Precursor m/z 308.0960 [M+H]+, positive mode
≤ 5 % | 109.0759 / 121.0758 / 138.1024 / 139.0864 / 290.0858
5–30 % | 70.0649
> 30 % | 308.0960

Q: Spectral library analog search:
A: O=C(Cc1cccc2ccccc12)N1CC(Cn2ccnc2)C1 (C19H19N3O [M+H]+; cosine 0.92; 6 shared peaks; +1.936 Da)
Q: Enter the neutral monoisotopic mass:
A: 307.0888
Q: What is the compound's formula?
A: C15H15ClFN3O
Q: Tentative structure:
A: O=C(Cc1c(F)cccc1Cl)N1CC(Cn2ccnc2)C1
Q: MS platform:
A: Orbitrap ID-X
Q: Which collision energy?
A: NCE 20%
